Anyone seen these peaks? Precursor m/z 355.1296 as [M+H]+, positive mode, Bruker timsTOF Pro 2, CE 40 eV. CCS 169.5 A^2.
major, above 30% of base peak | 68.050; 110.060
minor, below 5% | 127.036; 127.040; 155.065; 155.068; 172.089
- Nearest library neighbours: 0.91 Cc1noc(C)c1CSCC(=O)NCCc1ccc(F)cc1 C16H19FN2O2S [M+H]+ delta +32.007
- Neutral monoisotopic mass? 354.1214
- Possible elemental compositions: C10H20FN6O5P (+1.8 ppm), C17H20F2N2O2S (+2.7 ppm), C17H15FN6O2 (-4.9 ppm); 90 CHNOPSFCl formulas within 10 ppm
- Provide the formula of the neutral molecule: C17H20F2N2O2S
- formula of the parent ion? C17H21F2N2O2S+
- Major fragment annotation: 127.036 C7H5F2+; 110.060 C6H8NO+; 68.050 C4H6N+
- Which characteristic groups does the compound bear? amide; thioether; benzene ring; aryl fluoride
- Top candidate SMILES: Cc1onc(C)c1CSCC(=O)NCC(C)c1ccc(F)c(F)c1
- Which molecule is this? N-[2-(3,4-difluorophenyl)propyl]-2-{[(3,5-dimethyl-1,2-oxazol-4-yl)methyl]sulfanyl}acetamide
